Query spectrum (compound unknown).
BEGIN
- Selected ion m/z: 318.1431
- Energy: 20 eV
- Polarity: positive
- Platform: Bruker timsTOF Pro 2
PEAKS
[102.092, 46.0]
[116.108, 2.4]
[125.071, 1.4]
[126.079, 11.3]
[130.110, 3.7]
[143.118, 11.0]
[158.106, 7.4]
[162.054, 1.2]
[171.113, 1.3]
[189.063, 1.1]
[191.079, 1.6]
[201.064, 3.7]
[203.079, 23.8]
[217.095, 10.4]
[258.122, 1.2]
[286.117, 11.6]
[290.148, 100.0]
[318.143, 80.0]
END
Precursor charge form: [M+H]+. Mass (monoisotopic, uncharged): 317.1351. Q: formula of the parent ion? C14H19F3N3O2+. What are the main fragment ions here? 290.148 C13H19F3N3O+, 203.079 C9H10F3N2+, 102.092 C5H12NO+. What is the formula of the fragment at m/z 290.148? C13H19F3N3O+. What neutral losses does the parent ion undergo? CO (carbon monoxide) to 290.148. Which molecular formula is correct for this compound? C14H18F3N3O2. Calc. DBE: 6. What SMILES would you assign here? COCCN1CCN(Cc2ncccc2C(F)(F)F)CC1=O.
